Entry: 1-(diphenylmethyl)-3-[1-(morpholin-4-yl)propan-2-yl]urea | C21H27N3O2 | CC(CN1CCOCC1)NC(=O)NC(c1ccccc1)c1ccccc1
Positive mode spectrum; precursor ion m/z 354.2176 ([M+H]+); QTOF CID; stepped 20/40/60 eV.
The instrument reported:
moderate, 5-30%: m/z 128.107 [C7H14NO+] 145.134 [C7H17N2O+] 152.062 165.070 [C13H9+] 171.113 [C8H15N2O2+] 267.149 [C17H19N2O+]
major, 30-100%: m/z 167.086 [C13H11+] 354.218 [C21H28N3O2+]
CCS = 189.5
